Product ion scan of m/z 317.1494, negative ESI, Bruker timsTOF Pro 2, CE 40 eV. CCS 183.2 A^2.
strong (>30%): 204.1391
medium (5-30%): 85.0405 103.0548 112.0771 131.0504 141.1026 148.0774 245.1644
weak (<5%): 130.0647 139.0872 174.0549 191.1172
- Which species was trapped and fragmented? [M-H]-
- Fragmentation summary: 245.1644 C15H21N2O-, 204.1391 C13H18NO-, 148.0774 C9H10NO-, 141.1026 C7H13N2O-, 131.0504 C9H7O-, 112.0771 C6H10NO-, 103.0548 C8H7-, 85.0405 C3H5N2O-
- Provide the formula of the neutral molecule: C17H22N2O4
- Does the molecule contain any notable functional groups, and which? carboxylic acid; amide; lactam; benzene ring; piperazine
- What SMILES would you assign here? CC(C)C1C(=O)NCCN1C(=O)CCc1ccc(C(=O)O)cc1
